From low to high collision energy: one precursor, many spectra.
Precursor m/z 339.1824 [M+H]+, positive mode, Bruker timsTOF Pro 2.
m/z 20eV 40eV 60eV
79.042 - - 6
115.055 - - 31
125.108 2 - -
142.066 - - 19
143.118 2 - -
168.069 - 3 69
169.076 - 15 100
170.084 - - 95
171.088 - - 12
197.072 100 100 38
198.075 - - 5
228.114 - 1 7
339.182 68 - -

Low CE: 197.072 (C12H9N2O+) most intense. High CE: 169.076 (C11H9N2+) most intense.
Annotated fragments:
197.072 C12H9N2O+, 170.084 C11H10N2+, 169.076 C11H9N2+, 168.069 C11H8N2+, 142.066 C10H8N+
What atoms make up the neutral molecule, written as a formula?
C19H22N4O2
Structure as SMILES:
CN(CCN1CCCC1=O)C(=O)c1ccc(Nc2ccncc2)cc1
What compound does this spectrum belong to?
N-methyl-N-[2-(2-oxopyrrolidin-1-yl)ethyl]-4-[(pyridin-4-yl)amino]benzamide
